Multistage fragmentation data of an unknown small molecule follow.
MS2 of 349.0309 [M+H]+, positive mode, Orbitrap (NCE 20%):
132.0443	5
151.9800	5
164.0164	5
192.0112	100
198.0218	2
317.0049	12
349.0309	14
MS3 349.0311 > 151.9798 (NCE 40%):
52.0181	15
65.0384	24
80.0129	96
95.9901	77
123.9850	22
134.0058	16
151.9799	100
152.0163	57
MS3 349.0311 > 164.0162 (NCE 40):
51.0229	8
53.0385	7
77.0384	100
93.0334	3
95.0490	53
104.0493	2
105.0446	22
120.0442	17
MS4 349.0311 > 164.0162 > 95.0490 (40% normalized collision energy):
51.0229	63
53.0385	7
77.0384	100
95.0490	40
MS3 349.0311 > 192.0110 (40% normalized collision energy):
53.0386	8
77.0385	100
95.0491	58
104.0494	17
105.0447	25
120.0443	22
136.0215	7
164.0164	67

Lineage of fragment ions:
C15H13N2O4S2+ -(C9H11NO2S)-> C6H2NO2S+
C15H13N2O4S2+ -(C7H7NO3S)-> C8H6NOS+
C15H13N2O4S2+ -(C6H7NO2S)-> C9H6NO2S+
Give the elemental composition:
C15H12N2O4S2
Structure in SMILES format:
COC(=O)c1sccc1NC(=O)CSc1nc2ccccc2o1
